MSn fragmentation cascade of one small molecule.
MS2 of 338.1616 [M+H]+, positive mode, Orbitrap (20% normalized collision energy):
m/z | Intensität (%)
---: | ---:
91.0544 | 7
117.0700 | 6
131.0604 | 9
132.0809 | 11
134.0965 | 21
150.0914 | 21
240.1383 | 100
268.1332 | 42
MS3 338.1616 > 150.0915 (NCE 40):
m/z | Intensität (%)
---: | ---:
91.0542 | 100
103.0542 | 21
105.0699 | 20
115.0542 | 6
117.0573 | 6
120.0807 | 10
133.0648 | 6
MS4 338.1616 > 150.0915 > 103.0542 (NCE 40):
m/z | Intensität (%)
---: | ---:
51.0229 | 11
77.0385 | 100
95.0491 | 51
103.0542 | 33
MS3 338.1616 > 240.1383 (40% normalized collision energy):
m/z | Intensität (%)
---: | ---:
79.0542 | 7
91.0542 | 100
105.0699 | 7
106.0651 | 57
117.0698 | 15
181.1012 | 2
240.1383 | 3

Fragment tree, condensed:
C18H20N5O2+ -(C9H8N4O)-> C9H12NO+ -(CH5NO)-> C8H7+
C18H20N5O2+ -(C2H2N4O)-> C16H18NO+
{"formula": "C18H19N5O2", "smiles": "O=C(NC(CO)Cc1ccccc1)C(c1ccccc1)n1cnnn1"}
